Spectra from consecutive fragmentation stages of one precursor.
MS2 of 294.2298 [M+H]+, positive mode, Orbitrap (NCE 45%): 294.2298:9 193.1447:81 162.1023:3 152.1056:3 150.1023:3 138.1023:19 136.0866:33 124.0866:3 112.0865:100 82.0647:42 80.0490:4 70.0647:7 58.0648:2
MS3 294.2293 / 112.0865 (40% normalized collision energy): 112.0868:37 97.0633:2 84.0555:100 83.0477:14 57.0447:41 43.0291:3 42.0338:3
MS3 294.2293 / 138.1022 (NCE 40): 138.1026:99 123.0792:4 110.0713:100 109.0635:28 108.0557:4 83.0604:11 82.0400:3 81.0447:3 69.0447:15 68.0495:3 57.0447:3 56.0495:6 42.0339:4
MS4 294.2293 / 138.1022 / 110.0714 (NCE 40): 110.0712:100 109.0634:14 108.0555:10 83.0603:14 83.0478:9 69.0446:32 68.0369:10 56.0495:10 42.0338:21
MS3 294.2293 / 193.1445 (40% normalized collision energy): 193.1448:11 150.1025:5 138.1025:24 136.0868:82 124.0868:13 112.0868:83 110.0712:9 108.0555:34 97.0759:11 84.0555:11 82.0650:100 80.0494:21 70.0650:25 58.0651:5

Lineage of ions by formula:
C15H28N5O+, minus C10H18N2O gives C5H10N3+
C15H28N5O+, minus C8H16N2O gives C7H12N3+, minus C2H4 gives C5H8N3+
C15H28N5O+, minus C5H11NO gives C10H17N4+
So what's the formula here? C15H27N5O
Assigned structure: CCN(CC)C(=O)CN1CCN(c2nccn2CC)CC1
